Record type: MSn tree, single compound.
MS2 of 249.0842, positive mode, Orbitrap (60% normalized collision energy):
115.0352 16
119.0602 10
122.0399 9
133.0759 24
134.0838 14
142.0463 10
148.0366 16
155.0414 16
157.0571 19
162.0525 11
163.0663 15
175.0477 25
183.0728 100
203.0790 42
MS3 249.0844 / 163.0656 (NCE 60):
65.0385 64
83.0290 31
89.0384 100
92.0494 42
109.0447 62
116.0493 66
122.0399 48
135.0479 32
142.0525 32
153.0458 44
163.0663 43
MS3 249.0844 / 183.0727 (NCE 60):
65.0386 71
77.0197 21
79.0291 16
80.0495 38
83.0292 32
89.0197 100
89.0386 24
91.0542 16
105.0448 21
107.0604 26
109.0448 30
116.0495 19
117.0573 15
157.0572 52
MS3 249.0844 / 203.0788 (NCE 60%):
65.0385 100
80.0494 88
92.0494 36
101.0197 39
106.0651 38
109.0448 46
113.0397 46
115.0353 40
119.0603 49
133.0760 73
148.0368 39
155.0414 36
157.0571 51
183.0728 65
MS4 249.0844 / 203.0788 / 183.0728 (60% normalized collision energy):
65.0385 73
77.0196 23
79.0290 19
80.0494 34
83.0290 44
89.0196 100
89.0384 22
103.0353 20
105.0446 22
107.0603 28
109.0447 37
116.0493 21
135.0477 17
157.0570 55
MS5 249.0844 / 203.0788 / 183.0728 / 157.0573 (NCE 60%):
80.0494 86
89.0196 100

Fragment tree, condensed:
C10H12F3N2O2+, minus CH4F2O2 gives C9H8FN2+
C10H12F3N2O2+, minus CH3FO2 gives C9H9F2N2+
C10H12F3N2O2+, minus CH2O2 gives C9H10F3N2+, minus FH gives C9H9F2N2+, minus C2H2 gives C7H7F2N2+
adduct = [M+H]+
formula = C10H11F3N2O2
smiles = CC(C(=O)O)n1nc(C(F)(F)F)c2c1CCC2
